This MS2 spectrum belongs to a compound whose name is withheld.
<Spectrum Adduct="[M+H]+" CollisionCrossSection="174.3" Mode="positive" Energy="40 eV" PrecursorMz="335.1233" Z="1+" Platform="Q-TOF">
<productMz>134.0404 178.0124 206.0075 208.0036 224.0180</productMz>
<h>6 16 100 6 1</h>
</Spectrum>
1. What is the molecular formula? C17H19FN2O2S
2. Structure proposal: CCN(CC1CCOC1)C(=O)c1csc(-c2ccc(F)cc2)n1
